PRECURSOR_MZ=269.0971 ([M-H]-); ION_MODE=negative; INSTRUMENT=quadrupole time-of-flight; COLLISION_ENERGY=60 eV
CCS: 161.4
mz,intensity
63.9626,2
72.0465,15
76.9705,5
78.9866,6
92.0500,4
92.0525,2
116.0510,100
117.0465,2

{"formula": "C12H18N2O3S", "smiles": "CS(=O)(=O)Nc1ccccc1C(C)NC(=O)CC"}
